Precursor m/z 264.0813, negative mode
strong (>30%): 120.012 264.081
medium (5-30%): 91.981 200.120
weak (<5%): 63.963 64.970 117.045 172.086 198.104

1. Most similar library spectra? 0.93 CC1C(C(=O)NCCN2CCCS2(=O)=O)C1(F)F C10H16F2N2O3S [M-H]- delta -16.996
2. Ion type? [M-H]-
3. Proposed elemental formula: C12H15N3O2S
4. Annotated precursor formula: C12H14N3O2S-
5. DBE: 7
6. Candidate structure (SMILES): N#Cc1ccc(NCCN2CCCS2(=O)=O)cc1
7. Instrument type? Bruker timsTOF Pro 2
8. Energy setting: 20 eV
9. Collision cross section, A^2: 158.6
